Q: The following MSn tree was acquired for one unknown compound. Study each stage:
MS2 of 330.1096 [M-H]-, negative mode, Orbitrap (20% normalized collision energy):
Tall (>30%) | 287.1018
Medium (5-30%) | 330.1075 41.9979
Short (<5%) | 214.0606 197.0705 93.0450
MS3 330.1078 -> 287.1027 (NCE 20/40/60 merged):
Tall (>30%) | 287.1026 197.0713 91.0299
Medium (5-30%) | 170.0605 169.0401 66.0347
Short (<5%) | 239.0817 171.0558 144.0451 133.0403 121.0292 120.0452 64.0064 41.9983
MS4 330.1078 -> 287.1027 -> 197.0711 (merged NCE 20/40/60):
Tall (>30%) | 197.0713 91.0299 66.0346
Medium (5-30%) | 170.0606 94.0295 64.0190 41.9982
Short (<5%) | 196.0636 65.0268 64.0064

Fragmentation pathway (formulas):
C16H16N3O5- -(CHNO)-> C15H15N2O4-
- Give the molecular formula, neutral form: C16H17N3O5
- Compound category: Pyrimidine nucleosides / Pyrimidine 2-deoxyribonucleosides
- Enter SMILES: c1ccccc1C(=O)Nc1ccn(C2CC(O)C(CO)O2)c(=O)n1
- Any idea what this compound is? N4-Benzoyl-2'-deoxycytidine
